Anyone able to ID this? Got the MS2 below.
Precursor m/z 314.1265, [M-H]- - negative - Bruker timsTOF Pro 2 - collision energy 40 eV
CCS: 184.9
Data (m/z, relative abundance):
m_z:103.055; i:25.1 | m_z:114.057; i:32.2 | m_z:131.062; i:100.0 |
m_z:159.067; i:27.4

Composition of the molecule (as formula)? C15H17N5O3. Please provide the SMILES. Cc1ccc(-c2nnn(CC(=O)N3CCCC3C(=O)O)n2)cc1.
